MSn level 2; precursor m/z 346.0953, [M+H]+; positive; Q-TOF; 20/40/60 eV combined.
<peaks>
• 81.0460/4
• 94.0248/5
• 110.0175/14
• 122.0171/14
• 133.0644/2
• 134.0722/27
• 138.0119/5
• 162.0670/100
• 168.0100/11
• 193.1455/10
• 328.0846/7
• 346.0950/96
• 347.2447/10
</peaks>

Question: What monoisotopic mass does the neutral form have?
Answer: 345.0873
Question: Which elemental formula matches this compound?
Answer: C15H12FN5O4
Question: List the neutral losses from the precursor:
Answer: H2O (water) to 328.0846
Question: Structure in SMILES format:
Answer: O=C(NCCc1nnc(-c2ccco2)[nH]1)c1ccc([N+](=O)[O-])cc1F
Question: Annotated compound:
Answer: 2-fluoro-N-{2-[5-(furan-2-yl)-4H-1,2,4-triazol-3-yl]ethyl}-4-nitrobenzamide
